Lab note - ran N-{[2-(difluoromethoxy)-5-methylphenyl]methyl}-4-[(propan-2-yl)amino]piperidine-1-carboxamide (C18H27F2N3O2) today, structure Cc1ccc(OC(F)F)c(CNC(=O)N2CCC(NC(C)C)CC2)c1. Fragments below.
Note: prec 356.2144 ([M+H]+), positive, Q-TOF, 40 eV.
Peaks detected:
strong (>30%): 84.081 127.087
medium (5-30%): 141.103 123.061 171.062 99.055 82.065 148.076
Ion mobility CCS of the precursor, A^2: 176.0
